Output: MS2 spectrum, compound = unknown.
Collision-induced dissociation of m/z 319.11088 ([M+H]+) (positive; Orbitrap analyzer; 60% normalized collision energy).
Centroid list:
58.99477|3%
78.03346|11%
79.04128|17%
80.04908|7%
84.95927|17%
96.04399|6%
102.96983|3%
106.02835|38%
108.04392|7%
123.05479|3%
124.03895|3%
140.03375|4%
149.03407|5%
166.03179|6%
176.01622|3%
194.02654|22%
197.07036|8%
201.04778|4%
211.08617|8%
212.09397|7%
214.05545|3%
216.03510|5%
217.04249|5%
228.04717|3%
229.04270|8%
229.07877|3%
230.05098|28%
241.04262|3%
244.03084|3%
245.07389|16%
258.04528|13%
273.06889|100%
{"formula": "C16H18N2O3S", "name": "GNF-Pf-1575", "smiles": "CCOC(=O)c1c(NC(=O)c2cccnc2)sc(C)c1CC"}
